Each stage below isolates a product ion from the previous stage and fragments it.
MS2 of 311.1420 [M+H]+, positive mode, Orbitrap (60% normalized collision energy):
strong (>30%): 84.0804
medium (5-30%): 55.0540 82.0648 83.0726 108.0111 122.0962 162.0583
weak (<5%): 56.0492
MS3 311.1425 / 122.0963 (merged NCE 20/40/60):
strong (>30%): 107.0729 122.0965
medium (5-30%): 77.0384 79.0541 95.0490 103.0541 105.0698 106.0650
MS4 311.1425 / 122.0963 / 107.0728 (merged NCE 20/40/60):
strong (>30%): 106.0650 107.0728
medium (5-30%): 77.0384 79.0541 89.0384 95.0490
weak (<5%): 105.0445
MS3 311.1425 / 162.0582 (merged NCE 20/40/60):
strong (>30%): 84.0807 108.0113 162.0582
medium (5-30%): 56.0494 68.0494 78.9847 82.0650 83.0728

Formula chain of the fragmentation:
C15H23N2O3S+, minus C7H11NO3S gives C8H12N+, minus CH3 gives C7H9N+
C15H23N2O3S+, minus C9H11NO gives C6H12NO2S+
Question: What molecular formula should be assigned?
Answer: C15H22N2O3S
Question: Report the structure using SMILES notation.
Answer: Cc1cc(C)cc(NC(=O)C2CCN(S(C)(=O)=O)CC2)c1
